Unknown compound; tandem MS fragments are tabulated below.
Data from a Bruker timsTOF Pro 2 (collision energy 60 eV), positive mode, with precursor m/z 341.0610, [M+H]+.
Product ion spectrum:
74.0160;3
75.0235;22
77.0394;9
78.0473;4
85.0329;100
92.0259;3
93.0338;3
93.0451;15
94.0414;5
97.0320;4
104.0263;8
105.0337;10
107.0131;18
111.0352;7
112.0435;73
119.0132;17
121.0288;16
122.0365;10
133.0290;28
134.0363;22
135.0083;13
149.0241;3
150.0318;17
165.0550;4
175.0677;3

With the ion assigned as [M+H]+, the free molecule has mass 341.0610 - 1.0073 = 340.0537.
Taking C14H13FN2O5S from the 120 candidates at 10 ppm (+2.4 ppm error, RDBE 9).
Product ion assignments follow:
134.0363 C8H6O2+, loss of C6H8FN2O3S
122.0365 C7H6O2+, loss of C7H8FN2O3S
121.0288 C7H5O2+, loss of C7H9FN2O3S
119.0132 C7H3O2+, loss of C7H11FN2O3S
105.0337 C7H5O+, loss of C7H9FN2O4S; benzoyl
93.0451 C5H5N2+, loss of C9H9FO5S
75.0235 C6H3+, loss of C8H11FN2O5S
Assign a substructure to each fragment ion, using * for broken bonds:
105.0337 *c1ccc(*)c(OC)c1
93.0451 *Nc1ccncc1*
Taken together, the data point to COC(=O)c1ccc(S(=O)(=O)Nc2ccncc2F)cc1OC (C14H13FN2O5S).
